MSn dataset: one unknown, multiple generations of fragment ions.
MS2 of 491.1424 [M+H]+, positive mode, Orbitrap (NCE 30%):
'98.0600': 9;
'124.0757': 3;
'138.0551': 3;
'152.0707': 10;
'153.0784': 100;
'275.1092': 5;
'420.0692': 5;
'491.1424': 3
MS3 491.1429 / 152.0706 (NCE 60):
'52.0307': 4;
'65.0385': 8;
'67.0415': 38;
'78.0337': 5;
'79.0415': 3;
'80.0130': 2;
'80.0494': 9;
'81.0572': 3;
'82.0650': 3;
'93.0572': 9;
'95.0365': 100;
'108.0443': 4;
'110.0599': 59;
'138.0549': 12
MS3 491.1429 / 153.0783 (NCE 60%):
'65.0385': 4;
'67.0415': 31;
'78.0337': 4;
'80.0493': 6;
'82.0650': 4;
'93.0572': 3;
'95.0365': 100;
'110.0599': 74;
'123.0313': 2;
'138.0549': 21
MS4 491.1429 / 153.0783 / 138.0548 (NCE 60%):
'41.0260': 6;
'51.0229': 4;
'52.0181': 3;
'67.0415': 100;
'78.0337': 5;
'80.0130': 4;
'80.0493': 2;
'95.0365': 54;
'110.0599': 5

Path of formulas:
C22H27N4O5S2+, minus C14H17N3O3S2 gives C8H10NO2+
C22H27N4O5S2+, minus C14H16N3O3S2 gives C8H11NO2+, minus CH3 gives C7H8NO2+
1. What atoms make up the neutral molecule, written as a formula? C22H26N4O5S2
2. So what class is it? Benzene and substituted derivatives / Sulfanilides
3. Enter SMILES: COc1ccc(NS(=O)(=O)c2cc(-c3nc(C)c(C(=O)N4CCCC4)s3)n(C)c2)c(OC)c1
